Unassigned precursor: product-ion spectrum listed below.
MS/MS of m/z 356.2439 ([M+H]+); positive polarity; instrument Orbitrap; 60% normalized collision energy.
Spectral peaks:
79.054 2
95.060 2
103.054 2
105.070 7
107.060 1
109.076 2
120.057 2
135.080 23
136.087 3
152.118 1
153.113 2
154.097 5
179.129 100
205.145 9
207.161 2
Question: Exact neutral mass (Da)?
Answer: 355.2372
Question: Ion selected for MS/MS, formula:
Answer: C20H30N5O+
Question: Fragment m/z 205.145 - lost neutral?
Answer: C9H13NO
Question: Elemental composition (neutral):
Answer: C20H29N5O
Question: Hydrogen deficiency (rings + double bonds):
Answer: 9
Question: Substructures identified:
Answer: methoxy, tertiary amine, aniline nitrogen, benzene ring, piperazine, pyrimidine
Question: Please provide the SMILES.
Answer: C1CN(c2nc(C)cc(N(C)C)n2)CCN1CCc1ccc(OC)cc1
